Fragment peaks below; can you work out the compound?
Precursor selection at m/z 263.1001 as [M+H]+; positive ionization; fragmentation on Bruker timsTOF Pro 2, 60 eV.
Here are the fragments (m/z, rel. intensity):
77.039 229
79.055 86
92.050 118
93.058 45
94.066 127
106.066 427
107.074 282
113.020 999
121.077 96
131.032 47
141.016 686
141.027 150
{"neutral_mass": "262.0918", "precursor_ion": "C14H13F2N2O+", "formula": "C14H12F2N2O", "rdbe": "9", "groups": "amide; benzene ring; pyridine; aryl fluoride", "smiles": "Cc1ccc(CNC(=O)c2ccc(F)cc2F)cn1"}
